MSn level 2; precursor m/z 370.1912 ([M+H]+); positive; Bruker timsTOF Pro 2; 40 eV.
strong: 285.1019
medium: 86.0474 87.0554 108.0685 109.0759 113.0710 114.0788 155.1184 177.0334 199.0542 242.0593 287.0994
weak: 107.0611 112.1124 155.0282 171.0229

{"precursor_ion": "C16H28N5O3S+", "fragments": "285.1019 C11H17N4O3S+, 155.1184 C8H15N2O+, 113.0710 C5H9N2O+, 108.0685 C6H8N2+, 87.0554 C3H7N2O+", "formula": "C16H27N5O3S", "rdbe": "6", "smiles": "CCN(CCNC(=O)N1CCS(=O)(=O)CC1c1cnn(C)c1)C1CC1"}
